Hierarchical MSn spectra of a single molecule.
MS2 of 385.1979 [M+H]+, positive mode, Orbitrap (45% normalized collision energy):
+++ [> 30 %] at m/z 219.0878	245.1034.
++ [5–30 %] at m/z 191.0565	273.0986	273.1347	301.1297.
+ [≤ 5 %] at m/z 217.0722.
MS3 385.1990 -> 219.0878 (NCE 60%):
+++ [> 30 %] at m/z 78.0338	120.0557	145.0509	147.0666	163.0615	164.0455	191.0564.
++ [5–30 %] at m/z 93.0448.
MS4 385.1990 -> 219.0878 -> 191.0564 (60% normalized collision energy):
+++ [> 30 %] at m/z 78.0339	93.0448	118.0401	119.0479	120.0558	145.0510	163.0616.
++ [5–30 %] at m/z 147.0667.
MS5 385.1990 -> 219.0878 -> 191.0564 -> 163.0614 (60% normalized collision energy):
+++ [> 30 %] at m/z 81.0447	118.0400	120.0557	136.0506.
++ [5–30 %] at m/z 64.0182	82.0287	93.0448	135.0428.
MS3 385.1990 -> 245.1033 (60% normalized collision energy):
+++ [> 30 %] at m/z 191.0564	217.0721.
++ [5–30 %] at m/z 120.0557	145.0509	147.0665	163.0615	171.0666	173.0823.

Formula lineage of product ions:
C19H25N6O3+ -(C9H14N2O)-> C10H11N4O2+ -(C2H4)-> C8H7N4O2+ -(CO)-> C7H7N4O+
C19H25N6O3+ -(C7H12N2O)-> C12H13N4O2+
FORMULA	C19H24N6O3
SMILES	CCn1c(N2CCC(c3nc(C(C)C)no3)CC2)nc2cc(C(=O)O)cnc21
